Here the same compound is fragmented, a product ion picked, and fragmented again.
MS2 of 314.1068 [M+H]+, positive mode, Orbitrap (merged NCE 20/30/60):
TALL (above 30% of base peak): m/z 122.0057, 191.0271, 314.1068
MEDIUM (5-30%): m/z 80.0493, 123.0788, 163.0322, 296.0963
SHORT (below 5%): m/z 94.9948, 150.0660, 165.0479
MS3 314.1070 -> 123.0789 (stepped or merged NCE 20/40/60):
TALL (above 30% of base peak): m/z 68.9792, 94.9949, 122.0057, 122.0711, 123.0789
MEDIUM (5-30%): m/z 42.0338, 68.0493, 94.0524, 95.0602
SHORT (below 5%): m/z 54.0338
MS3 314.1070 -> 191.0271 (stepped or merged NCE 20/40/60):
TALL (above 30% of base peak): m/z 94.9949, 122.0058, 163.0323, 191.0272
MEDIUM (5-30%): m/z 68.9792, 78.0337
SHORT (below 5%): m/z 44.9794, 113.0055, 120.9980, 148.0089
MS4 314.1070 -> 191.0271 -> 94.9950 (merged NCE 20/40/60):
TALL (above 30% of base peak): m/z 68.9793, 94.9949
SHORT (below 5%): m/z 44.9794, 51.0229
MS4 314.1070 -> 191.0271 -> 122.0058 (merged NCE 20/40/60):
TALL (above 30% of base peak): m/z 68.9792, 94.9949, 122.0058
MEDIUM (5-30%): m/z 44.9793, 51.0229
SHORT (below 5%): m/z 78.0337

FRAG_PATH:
C15H16N5OS+ -(C9H7N2OS)-> C6H9N3+
C15H16N5OS+ -(C6H9N3)-> C9H7N2OS+
{"formula": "C15H15N5OS", "smiles": "Cn1nc(-c2cccs2)cc1C(=O)NCc1cc(C)ncn1"}
